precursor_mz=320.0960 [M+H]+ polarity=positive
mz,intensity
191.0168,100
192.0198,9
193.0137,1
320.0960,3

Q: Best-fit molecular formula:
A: C16H17NO4S
Q: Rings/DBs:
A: 9
Q: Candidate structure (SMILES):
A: COc1ccc2cc(C(=O)NC(CC3CC3)C(=O)O)sc2c1
Q: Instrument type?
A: Bruker timsTOF Pro 2
Q: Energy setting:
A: 20 eV
Q: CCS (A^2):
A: 174.7
